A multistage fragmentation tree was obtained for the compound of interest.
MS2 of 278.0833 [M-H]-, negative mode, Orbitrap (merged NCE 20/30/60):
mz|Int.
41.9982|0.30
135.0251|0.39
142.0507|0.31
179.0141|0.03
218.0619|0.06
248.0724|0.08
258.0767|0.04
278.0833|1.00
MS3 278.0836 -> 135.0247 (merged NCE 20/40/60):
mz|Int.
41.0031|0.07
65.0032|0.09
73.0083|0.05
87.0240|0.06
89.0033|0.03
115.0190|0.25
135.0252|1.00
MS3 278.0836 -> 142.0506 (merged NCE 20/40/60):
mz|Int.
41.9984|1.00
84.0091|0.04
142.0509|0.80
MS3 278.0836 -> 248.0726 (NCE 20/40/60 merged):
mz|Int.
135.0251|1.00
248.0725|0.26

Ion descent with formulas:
C14H13FNO4- -(C6H9NO3)-> C8H4FO-
C14H13FNO4- -(C8H5FO)-> C6H8NO3-
C14H13FNO4- -(CH2O)-> C13H11FNO3-
FORMULA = C14H14FNO4
SMILES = O=C(NC1(CO)CCOC1)c1cc(F)cc2ccoc12
